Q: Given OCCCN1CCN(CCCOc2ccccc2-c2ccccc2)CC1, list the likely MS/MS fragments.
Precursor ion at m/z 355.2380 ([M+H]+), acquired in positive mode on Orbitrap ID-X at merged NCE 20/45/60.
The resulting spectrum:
<moz>355.2381 91.0541 127.1229 70.0649 84.0806 185.1650 98.0837 102.0912 183.0806 44.0494 98.0962 56.0493 97.0758 58.0649 113.1072 142.1101 157.1336 155.0854</moz>
<ab>100 41 36 30 21 11 8 7 7 6 6 6 5 5 4 4 4 3</ab>
<ann>"C22H31N2O2+" "C7H7+" "C7H15N2+" "C4H8N+" "C5H10N+" "C10H21N2O+" "C5H10N2+" "C5H12NO+" "C13H11O+" "C2H6N+" "C6H12N+" "C3H6N+" "C5H9N2+" "C3H8N+" "C6H13N2+" "C7H14N2O+" "C8H17N2O+" "C12H11+"</ann>
